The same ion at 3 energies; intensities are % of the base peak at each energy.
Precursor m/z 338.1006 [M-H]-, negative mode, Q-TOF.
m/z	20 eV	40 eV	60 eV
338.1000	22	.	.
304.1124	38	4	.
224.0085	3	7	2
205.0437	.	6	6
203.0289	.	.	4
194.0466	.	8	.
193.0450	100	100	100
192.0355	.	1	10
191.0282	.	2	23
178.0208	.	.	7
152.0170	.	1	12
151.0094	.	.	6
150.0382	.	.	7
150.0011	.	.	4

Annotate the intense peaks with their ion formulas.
193.0450 C9H9N2OS-; 192.0355 C9H8N2OS-; 191.0282 C9H7N2OS-
Molecular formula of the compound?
C15H21N3O2S2
What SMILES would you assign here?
c12nc(CSCC(=O)NC(C)(C)C)[nH]c(=O)c1c(C)c(C)s2
Which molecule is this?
N-tert-butyl-2-[({5,6-dimethyl-4-oxo-3H,4H-thieno[2,3-d]pyrimidin-2-yl}methyl)sulfanyl]acetamide
